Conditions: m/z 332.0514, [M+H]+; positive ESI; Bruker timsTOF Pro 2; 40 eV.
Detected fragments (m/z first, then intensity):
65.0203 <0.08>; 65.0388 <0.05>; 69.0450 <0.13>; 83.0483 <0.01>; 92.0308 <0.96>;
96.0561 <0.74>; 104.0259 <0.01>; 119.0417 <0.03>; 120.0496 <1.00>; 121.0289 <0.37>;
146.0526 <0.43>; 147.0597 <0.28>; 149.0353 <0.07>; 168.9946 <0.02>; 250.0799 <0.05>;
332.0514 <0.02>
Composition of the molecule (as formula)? C12H11F2N3O4S. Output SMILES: O=C(O)c1ccc(S(=O)(=O)Nc2cnn(CC(F)F)c2)cc1.
